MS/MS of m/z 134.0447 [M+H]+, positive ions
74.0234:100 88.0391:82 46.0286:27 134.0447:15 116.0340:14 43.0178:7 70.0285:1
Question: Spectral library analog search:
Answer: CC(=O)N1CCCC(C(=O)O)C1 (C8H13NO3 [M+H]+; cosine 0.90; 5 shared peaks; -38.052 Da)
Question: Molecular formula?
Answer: C4H7NO4
Question: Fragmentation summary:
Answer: 116.0340 C4H6NO3+, 88.0391 C3H6NO2+, 74.0234 C2H4NO2+, 46.0286 CH4NO+, 43.0178 C2H3O+
Question: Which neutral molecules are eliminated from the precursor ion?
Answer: H2O (water) to 116.0340, CH2O2 (formic acid (or H2O + CO)) to 88.0391, C2H4O2 (acetic acid) to 74.0234
Question: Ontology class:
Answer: Organic acids and derivatives > Carboxylic acids and derivatives > Amino acids, peptides, and analogues
Question: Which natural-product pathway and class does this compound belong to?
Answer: Amino acids and Peptides > Small peptides
Question: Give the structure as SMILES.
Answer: NC(CC(=O)O)C(=O)O
Question: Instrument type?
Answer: Orbitrap ID-X
Question: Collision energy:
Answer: NCE 15%
